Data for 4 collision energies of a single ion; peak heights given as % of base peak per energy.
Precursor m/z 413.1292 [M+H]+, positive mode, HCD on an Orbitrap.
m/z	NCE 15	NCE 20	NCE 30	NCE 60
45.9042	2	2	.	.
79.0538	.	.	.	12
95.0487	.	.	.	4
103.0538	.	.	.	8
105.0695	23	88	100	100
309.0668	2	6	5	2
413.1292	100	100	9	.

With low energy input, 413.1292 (C25H18FN2O3+) is the prominent product ion; with high energy input, 105.0695 (C8H9+) is.
Question: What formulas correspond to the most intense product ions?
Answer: 105.0695 C8H9+, 79.0538 C6H7+
Question: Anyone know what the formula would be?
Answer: C25H17FN2O3
Question: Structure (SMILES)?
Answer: O=c1c2ccccc2oc2nc(-c3ccccc3F)n(CCc3ccccc3)c(=O)c12
